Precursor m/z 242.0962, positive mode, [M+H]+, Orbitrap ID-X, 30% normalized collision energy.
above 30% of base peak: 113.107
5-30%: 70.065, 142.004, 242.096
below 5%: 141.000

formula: C10H15N3O2S
smiles: CN1CCN(Cc2nc(C(=O)O)cs2)CC1
